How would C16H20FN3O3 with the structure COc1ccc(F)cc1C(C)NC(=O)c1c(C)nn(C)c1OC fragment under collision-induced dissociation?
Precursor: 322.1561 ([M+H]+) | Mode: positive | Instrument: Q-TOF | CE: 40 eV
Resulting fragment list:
• 322.1553   2 [C16H21FN3O3+]
• 170.0930   25
• 168.0812   5
• 153.0698   100
• 152.0639   3
• 138.0667   38 [C6H8N3O+]
• 138.0471   56
• 137.0373   3
• 133.0657   4
• 127.0873   92 [C6H11N2O+]
• 125.0718   10
• 123.0613   8 [C8H8F+]
• 112.0640   40 [C5H8N2O+]
• 111.0560   9
• 109.0452   3 [C7H6F+]
• 103.0551   25
• 84.0445   3
• 82.0282   2
• 77.0389   5 [C6H5+]
Collision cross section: 176.7
